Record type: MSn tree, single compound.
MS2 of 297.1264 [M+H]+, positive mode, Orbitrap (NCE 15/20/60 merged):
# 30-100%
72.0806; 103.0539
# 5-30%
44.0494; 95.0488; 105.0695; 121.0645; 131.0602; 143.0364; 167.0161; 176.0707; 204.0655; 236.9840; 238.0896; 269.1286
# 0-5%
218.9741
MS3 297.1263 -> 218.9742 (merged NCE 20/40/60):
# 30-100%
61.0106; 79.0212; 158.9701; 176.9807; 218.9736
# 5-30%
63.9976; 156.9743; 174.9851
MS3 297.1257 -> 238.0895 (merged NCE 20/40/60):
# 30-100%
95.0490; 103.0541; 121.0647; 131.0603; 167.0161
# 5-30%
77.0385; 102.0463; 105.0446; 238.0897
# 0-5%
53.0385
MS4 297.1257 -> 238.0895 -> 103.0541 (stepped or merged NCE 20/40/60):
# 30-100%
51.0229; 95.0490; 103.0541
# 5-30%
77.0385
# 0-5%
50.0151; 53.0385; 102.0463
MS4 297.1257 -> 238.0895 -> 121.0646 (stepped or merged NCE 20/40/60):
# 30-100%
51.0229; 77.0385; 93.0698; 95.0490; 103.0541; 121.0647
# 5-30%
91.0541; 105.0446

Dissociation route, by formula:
C14H21N2O3S+ -(C2H5NO)-> C12H16NO2S+ -(C4H9NO2S)-> C8H7+
Elemental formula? C14H20N2O3S. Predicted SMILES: C=Cc1ccc(S(=O)(=O)N(CCC)CC(=O)NC)cc1.
